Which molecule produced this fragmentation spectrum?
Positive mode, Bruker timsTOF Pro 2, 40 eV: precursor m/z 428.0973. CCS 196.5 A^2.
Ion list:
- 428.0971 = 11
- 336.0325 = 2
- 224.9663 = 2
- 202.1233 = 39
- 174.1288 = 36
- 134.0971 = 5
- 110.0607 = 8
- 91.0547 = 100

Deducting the [M+H]+ adduct from the precursor gives 428.0973 - 1.0073 = 427.0900 Da.
Elemental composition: C21H22BrN3O2, +1.1 ppm, RDBE 12.
Explained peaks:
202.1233 C13H16NO+, loss of C8H7BrN2O
174.1288 C12H16N+, loss of C9H7BrN2O2
134.0971 C9H12N+, loss of C12H11BrN2O2
110.0607 C6H8NO+, loss of C15H15BrN2O
91.0547 C7H7+, loss of C14H16BrN3O2; benzyl/tropylium
Which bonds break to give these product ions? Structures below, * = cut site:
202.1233 *C(=O)C1CCCN(Cc2ccccc2)C1
174.1288 *C1CCCN(Cc2ccccc2)C1
110.0607 *C(=O)C1CCCN(*)C1
91.0547 *Cc1ccccc1
These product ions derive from N1(Cc2ccccc2)CCCC(C(=O)N2CC(=O)Nc3cc(Br)ccc32)C1, molecular formula C21H22BrN3O2.
